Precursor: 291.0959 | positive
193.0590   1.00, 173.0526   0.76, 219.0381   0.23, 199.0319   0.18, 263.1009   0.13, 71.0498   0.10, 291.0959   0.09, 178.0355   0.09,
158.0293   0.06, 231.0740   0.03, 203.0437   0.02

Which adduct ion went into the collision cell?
[M+H]+
Formula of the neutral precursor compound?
C12H13F3N2O3
Which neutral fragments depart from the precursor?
CO (carbon monoxide) to 263.1009
Structure, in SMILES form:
COc1cc(C(F)(F)F)ncc1NC(=O)C1CCCO1
MS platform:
Bruker timsTOF Pro 2
Collision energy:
40 eV
CCS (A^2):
160.9
